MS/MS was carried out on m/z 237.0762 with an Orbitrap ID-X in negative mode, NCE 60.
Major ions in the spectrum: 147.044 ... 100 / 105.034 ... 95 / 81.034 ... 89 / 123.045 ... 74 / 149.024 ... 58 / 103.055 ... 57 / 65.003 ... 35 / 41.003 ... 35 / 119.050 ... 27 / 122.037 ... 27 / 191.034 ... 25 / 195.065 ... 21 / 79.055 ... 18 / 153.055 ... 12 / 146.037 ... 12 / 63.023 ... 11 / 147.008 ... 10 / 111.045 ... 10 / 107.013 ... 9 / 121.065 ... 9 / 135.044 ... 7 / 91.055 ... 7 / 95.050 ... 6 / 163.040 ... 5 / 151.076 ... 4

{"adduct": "[M-H]-", "formula": "C12H14O5", "class": "Organic oxygen compounds > Organooxygen compounds", "smiles": "Oc1cc(O)cc(CC(=O)OCC)c1C(C)=O", "name": "Curvulin"}
